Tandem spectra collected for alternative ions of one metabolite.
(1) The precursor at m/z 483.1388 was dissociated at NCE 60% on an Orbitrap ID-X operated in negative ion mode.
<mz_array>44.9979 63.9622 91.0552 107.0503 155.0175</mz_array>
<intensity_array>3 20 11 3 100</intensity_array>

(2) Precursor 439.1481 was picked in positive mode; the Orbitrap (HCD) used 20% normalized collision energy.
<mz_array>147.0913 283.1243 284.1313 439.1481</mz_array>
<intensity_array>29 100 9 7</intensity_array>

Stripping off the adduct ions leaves 438.1406 from 483.1388 as [M+HCOO]-; 438.1408 from 439.1481 as [M+H]+.
What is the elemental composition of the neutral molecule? C24H23FN2O3S. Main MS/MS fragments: from the [M+H]+ precursor, 283.1243 C17H16FN2O+, 147.0913 C9H11N2+. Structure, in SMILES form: Cc1ccc(S(=O)(=O)N2CCCc3cc(NC(=O)Cc4ccc(F)cc4)ccc32)cc1. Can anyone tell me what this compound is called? 2-(4-fluorophenyl)-N-[1-(4-methylbenzenesulfonyl)-1,2,3,4-tetrahydroquinolin-6-yl]acetamide.
